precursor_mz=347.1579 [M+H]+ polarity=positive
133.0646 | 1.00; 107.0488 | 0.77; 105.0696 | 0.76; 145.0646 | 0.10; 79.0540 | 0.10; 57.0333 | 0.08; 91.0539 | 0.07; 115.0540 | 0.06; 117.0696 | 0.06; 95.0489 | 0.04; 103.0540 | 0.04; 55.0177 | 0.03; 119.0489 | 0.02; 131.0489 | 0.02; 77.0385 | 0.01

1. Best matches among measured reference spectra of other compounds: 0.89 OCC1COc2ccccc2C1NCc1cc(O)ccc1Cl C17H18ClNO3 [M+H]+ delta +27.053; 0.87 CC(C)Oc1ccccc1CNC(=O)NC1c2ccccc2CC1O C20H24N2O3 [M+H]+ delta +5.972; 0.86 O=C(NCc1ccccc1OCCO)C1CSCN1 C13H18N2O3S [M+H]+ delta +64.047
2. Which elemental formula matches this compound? C16H21F3N2O3
3. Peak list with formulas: 133.0646 C9H9O+; 107.0488 C7H7O+; 105.0696 C8H9+
4. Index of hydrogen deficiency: 6
5. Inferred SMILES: FC(F)(F)C(NC(=O)NC1c2ccccc2OCC1CO)C(C)C
6. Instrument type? Orbitrap ID-X
7. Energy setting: 60% (normalized)
